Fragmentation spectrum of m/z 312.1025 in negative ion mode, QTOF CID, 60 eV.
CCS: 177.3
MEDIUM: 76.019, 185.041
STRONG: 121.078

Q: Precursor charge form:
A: [M-H]-
Q: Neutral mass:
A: 313.1096
Q: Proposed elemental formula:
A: C13H19N3O4S
Q: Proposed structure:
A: CN(C)c1ccc(S(=O)(=O)N2CCCCC2C(=O)O)cn1
Q: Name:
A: 1-{[6-(dimethylamino)pyridin-3-yl]sulfonyl}piperidine-2-carboxylic acid
